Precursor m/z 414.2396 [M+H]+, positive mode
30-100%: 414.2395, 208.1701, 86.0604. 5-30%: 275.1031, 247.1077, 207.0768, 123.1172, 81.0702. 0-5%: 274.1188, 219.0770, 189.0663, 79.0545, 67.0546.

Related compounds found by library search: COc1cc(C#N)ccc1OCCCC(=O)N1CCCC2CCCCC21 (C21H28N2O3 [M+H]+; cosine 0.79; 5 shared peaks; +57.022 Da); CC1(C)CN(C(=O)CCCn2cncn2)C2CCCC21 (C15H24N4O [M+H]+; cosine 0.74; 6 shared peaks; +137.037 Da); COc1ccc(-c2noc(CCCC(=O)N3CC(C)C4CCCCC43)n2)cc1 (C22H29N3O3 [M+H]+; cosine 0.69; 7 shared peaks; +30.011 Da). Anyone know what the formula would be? C23H31N3O4. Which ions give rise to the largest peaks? 275.1031 C14H15N2O4+; 247.1077 C13H15N2O3+; 208.1701 C13H22NO+; 207.0768 C10H11N2O3+; 189.0663 C10H9N2O2+; 123.1172 C9H15+; 86.0604 C4H8NO+; 81.0702 C6H9+. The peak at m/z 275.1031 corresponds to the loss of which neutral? C9H17N. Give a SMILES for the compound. c1c(OC)c(OC)cc2ncn(CCCC(=O)NC(C)C3CC4CCC3C4)c(=O)c12. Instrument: Bruker timsTOF Pro 2. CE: 20/40/60 eV combined. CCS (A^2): 202.9.
